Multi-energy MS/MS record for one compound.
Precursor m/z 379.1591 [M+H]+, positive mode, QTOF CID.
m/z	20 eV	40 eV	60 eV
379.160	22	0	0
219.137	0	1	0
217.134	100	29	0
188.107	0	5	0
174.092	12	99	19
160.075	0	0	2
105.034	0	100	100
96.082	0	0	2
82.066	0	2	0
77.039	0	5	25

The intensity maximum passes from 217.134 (C13H17N2O+) at low energy to 105.034 (C7H5O+) at high energy.
FRAGMENTS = 217.134 C13H17N2O+; 174.092 C11H12NO+; 105.034 C7H5O+; 77.039 C6H5+
FORMULA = C21H22N4OS
SMILES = O=C(NC1CCN(Cc2nnc(-c3ccccc3)s2)CC1)c1ccccc1
